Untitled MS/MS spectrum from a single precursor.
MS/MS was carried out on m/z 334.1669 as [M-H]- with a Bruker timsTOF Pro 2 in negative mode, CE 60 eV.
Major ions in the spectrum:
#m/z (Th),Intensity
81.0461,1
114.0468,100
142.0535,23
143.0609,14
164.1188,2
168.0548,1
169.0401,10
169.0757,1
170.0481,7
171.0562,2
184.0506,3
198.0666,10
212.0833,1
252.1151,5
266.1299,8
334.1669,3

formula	C19H21N5O
smiles	O=C(c1c[nH]nc1-c1ccccc1)N1CCC(Cn2cccn2)CC1
